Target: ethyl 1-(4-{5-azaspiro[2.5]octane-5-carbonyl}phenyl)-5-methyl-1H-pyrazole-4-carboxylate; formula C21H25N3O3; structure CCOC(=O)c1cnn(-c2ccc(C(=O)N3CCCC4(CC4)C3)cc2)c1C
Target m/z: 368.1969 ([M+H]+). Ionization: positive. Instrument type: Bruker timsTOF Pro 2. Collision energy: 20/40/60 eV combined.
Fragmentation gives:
m/z:
257.093,229.062,368.198,201.067,155.061,118.053,128.050,157.075,130.066,174.056,170.025,132.045
rel_int:
1000,624,413,150,148,84,47,28,25,24,24,22
assignment:
C14H13N2O3+,C12H9N2O3+,C21H26N3O3+,C11H9N2O2+,C10H7N2+,C7H6N2+,C9H6N+,-,C9H8N+,-,-,C8H6NO+
Ion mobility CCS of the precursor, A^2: 201.2
